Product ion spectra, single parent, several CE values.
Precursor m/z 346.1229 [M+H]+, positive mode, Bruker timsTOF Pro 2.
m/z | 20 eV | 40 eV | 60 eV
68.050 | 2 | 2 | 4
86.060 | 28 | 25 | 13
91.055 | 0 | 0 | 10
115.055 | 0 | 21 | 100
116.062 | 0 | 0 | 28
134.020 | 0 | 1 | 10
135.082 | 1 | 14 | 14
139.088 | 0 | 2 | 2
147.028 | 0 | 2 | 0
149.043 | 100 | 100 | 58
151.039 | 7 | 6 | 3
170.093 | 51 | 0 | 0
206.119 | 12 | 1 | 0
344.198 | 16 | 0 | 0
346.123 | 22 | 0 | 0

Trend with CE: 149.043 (C9H9S+) dominant early, 115.055 (C9H7+) dominant late.
1. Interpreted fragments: 206.119 C12H16NO2+, 170.093 C7H12N3O2+, 149.043 C9H9S+, 134.020 C8H6S+, 116.062 C9H8+, 115.055 C9H7+, 86.060 C4H8NO+
2. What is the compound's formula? C17H19N3O3S
3. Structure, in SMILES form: C1(O)CC(c2nc(C)no2)N(C(=O)C2SCCc3ccccc32)C1
